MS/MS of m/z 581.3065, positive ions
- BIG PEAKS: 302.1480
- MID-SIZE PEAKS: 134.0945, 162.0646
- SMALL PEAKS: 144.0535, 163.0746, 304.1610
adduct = [2M+Na]+
neutral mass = 279.1583
formula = C14H21N3O3
precursor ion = C28H42N6NaO6+
fragments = 302.1480 C14H21N3NaO3+; 162.0646 C6H9N3NaO+; 134.0945 C7H13NNa+
smiles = Cc1c(C(=O)NC2(C(=O)O)CCCCCC2)cnn1C
instrument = Bruker timsTOF Pro 2
collision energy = 40 eV
ccs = 246.3
